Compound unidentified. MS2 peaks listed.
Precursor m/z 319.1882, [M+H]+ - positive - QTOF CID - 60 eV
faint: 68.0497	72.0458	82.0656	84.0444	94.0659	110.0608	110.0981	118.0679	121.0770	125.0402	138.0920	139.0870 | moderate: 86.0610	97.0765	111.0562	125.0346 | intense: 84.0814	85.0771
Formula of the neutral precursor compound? C15H22N6O2. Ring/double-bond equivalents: 8. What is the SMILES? CCCc1noc(CCC(=O)N2CCCC(n3cncn3)C2)n1.
